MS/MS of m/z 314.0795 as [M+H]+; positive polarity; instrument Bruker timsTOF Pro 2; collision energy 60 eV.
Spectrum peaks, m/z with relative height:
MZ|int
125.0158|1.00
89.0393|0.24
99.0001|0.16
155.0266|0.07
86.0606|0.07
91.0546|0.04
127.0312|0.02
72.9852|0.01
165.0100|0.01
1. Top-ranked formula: C14H16ClNO5
2. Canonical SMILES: COc1ccc(Cl)cc1CC(=O)N1CCOC(C(=O)O)C1
